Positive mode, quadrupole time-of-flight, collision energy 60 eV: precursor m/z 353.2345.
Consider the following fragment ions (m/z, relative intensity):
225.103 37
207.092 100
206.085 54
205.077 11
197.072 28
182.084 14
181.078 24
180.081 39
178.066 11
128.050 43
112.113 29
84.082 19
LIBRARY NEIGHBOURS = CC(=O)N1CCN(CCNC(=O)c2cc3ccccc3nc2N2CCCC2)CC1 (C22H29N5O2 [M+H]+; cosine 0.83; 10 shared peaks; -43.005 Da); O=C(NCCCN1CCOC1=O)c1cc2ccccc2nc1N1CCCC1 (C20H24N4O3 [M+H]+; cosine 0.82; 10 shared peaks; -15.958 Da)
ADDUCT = [M+H]+
FORMULA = C21H28N4O
SMILES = CCN1CCCC(NC(=O)c2cc3ccccc3nc2N2CCCC2)C1
